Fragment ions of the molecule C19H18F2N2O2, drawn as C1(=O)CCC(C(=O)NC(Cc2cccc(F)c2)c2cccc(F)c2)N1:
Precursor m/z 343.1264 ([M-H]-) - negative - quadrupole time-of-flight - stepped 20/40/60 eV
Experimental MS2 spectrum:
127.052(1.00) = C5H7N2O2-; 234.081(0.82) = C12H11FN2O2-; 343.127(0.67) = C19H17F2N2O2-; 109.043(0.28); 150.037(0.05); 220.077(0.04) = C15H10NO-; 233.073(0.04) = C12H10FN2O2-
CCS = 181.3
